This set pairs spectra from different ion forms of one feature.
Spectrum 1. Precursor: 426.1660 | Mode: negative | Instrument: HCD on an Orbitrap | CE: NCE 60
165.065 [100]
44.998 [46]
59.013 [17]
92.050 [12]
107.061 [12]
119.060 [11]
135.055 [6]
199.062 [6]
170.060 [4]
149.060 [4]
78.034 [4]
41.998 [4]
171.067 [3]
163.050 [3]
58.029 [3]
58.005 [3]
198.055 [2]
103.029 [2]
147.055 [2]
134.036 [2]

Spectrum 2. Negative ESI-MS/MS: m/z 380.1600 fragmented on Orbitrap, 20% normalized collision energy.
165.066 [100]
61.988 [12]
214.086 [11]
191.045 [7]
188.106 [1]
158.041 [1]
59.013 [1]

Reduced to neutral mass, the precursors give 381.1678 from 426.1660 as [M+HCOO]-, 381.1673 from 380.1600 as [M-H]-.
formula: C21H23N3O4
fragments: from the [M-H]- precursor, 214.086 C13H12NO2-; 165.066 C8H9N2O2-
smiles: COc1ccc(C2C(C(=O)NCc3ccncc3)OCC(=O)N2C2CC2)cc1
